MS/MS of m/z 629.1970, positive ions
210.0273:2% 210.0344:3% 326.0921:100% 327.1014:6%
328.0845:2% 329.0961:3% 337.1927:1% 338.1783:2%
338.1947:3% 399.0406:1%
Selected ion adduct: [2M+Na]+. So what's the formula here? C15H17N3O2S. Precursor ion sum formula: C30H34N6NaO4S2+. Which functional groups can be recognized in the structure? amide, alcohol, benzene ring. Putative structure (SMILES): O=C(c1cnsn1)N(CCCO)C1CCc2ccccc21. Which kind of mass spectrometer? Bruker timsTOF Pro 2. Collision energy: 40 eV. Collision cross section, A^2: 250.5.
